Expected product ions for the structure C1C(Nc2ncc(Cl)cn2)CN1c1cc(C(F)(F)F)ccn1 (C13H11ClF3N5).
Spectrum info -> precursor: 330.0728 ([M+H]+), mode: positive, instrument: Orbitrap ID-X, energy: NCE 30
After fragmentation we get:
"201.0634","100"
"168.0322","27"
"330.0734","24"
"175.0478","7"
"130.0164","5"
"142.0163","4"
"156.0320","2"
